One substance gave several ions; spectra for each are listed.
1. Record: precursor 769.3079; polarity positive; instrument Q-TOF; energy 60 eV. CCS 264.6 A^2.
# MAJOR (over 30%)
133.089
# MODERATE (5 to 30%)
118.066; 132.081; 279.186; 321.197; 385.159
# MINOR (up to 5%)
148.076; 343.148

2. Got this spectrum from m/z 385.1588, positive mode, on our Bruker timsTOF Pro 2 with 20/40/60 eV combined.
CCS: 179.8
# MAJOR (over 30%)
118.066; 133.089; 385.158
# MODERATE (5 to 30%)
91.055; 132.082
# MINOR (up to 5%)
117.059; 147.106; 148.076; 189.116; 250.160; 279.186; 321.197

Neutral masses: 384.1503 from 769.3079 as [2M+H]+, 384.1515 from 385.1588 as [M+H]+.
Q: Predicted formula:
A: C21H24N2O3S
Q: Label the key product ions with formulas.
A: from the [M+H]+ precursor, 189.116 C12H15NO+, 133.089 C9H11N+, 132.082 C9H10N+, 118.066 C8H8N+, 91.055 C7H7+
Q: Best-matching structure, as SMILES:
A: C1(C)Cc2ccccc2N1S(=O)(=O)c1ccc2c(c1)CCN(C(C)=O)CC2
Q: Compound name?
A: 1-{7-[(2-methyl-2,3-dihydro-1H-indol-1-yl)sulfonyl]-2,3,4,5-tetrahydro-1H-3-benzazepin-3-yl}ethan-1-one
